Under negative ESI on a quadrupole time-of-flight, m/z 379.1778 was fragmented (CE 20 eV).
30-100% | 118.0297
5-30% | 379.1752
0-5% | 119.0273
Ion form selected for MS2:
[M-H]-
Uncharged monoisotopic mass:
380.1848
Proposed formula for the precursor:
C21H23N4O3-
Label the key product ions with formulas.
118.0297 C7H4NO-
Fragment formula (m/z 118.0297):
C7H4NO-
The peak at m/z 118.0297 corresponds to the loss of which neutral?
C14H19N3O2
Formula:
C21H24N4O3
How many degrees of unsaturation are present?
12
Which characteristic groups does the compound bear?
amide; nitrile; benzene ring; piperidine; pyrazole
Identify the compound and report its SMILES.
N1(C(=O)c2n[nH]c3c2CC(C)OC3C)CCC(Oc2cccc(C#N)c2)CC1
